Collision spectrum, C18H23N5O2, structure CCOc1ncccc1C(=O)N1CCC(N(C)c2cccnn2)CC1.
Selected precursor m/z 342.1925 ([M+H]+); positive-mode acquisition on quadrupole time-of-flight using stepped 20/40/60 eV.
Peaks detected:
mz: 94.0294 110.0720 122.0244 140.1188 150.0555 221.1767 314.1619 342.1937
Relative: 23 15 82 10 52 24 8 100
